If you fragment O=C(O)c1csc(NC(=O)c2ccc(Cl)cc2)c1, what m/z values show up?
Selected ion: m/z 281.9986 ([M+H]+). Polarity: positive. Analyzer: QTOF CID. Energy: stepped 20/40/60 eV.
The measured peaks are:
STRONG (30-100%): m/z 111.000,138.995
MEDIUM (5-30%): m/z 74.015,75.023
WEAK (0-5%): m/z 126.003
